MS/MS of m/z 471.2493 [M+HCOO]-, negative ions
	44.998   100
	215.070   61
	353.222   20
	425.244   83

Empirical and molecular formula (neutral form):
C25H34N2O4
Looking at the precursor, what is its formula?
C26H35N2O6-
Key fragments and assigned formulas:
425.244 C25H33N2O4-, 353.222 C22H29N2O2-, 215.070 C13H11O3-
What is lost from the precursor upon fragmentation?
CH2O2 (formic acid from the adduct) to 425.244
Unsaturation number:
10
Structural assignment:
Cc1cc(OC(C)C(=O)NC2CC(C)(C)NC(C)(C)C2)c2c3c(c(=O)oc2c1)CCC3
Which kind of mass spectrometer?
Orbitrap ID-X
Energy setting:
NCE 20%
